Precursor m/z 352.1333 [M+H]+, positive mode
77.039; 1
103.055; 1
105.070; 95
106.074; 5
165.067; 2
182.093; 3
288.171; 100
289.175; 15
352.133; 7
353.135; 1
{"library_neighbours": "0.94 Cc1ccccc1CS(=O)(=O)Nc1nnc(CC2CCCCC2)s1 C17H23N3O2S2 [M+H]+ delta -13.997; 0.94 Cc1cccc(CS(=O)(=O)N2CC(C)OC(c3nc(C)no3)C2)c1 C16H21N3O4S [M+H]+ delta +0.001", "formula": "C16H21N3O4S", "fragments": "105.070 C8H9+", "smiles": "Cc1noc(C2CCC(CNS(=O)(=O)Cc3cccc(C)c3)O2)n1", "instrument": "Bruker timsTOF Pro 2", "collision_energy": "20 eV", "ccs": "175.5"}
